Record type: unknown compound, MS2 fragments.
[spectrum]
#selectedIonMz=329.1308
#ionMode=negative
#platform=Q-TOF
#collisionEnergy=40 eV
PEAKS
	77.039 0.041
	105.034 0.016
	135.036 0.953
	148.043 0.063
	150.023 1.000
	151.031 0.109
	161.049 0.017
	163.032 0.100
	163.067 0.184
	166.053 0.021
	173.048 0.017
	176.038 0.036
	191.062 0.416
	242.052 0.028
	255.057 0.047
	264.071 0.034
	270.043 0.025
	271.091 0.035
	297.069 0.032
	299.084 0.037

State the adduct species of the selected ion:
[M-H]-
Q: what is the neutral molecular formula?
C18H19FN2O3
Which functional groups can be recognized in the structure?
amide, methoxy, aniline nitrogen, benzene ring, aryl fluoride
Can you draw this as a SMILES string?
COc1cccc(C(=O)Nc2ccc(F)cc2NC2CC2)c1OC
Which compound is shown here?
N-[2-(cyclopropylamino)-4-fluorophenyl]-2,3-dimethoxybenzamide
